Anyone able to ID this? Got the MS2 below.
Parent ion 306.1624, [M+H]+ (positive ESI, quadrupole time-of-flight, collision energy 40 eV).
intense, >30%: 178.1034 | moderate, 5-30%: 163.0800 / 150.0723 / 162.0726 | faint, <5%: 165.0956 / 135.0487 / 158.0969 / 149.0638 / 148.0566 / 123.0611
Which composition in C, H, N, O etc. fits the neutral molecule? C16H20FN3O2. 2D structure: Cc1ccc(F)c2c1CCCN2CC(=O)N1CCNC(=O)C1.
